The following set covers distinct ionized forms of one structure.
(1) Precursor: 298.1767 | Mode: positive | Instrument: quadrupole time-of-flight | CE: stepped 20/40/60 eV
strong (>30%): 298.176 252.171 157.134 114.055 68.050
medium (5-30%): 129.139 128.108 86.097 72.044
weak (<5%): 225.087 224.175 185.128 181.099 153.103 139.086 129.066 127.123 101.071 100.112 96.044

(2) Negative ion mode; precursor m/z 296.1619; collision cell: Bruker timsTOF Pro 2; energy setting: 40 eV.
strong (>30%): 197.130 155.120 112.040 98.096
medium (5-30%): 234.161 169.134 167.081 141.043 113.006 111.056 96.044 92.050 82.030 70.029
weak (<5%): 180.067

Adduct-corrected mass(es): 297.1694 from 298.1767 as [M+H]+; 297.1692 from 296.1619 as [M-H]-.
Q: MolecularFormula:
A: C14H23N3O4
Q: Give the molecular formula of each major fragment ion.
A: from the [M-H]- precursor, 197.130 C10H17N2O2-; 155.120 C8H15N2O-; 112.040 C5H6NO2-; 111.056 C5H7N2O-; 98.096 C6H12N-
Q: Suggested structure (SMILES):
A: CC(C)CN1CCN(C(=O)C2CCC(C(=O)O)N2)CC1=O
Q: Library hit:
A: (2S,5R)-5-[4-(2-methylpropyl)-3-oxopiperazine-1-carbonyl]pyrrolidine-2-carboxylic acid
